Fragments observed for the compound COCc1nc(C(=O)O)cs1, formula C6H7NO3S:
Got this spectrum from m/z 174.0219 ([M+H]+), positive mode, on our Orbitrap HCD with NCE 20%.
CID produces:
strong (>30%): 174.0220 [C6H8NO3S+]
medium (5-30%): 141.9958 [C5H4NO2S+] 160.0063 [C5H6NO3S+]
